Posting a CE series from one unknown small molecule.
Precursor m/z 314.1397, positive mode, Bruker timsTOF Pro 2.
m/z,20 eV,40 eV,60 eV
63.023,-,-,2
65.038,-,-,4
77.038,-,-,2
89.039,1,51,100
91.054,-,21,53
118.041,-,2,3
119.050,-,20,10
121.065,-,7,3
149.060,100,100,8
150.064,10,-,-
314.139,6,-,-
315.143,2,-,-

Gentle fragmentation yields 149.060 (C9H9O2+) as the main ion, while stronger fragmentation makes 89.039 (C7H5+) the main ion.
Determine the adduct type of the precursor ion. [M+H]+. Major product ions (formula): 149.060 C9H9O2+; 119.050 C8H7O+; 91.054 C7H7+; 89.039 C7H5+. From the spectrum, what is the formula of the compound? C18H19NO4. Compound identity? N-[2-(1,3-dioxaindan-5-yl)ethyl]-4-(methoxymethyl)benzamide. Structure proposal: COCc1ccc(C(=O)NCCc2ccc3c(c2)OCO3)cc1.
